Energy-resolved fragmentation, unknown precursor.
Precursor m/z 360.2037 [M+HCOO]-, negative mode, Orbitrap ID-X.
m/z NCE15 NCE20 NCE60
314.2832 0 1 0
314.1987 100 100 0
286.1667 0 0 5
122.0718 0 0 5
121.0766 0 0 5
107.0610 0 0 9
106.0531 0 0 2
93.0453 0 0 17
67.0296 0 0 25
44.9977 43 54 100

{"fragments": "314.1987 C17H24N5O-, 93.0453 C5H5N2-, 67.0296 C3H3N2-", "formula": "C17H25N5O", "smiles": "OC1CC(Cn2cccn2)CC1NCc1cc(C2CCC2)[nH]n1", "name": "rac-(1R,2R)-2-{[(5-cyclobutyl-1H-pyrazol-3-yl)methyl]amino}-4-[(1H-pyrazol-1-yl)methyl]cyclopentan-1-ol"}
